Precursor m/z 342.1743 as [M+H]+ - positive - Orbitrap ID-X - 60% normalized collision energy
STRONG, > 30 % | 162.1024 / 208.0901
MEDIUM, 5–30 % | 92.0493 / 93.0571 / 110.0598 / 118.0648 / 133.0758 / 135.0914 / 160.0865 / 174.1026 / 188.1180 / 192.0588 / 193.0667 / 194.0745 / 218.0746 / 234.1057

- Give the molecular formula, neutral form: C18H23N5S
- Putative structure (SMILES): N1(Cc2ccccn2)CCN(c2cc(C3CC3)nc(SC)n2)CC1
- Compound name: 4-cyclopropyl-2-(methylsulfanyl)-6-{4-[(pyridin-2-yl)methyl]piperazin-1-yl}pyrimidine
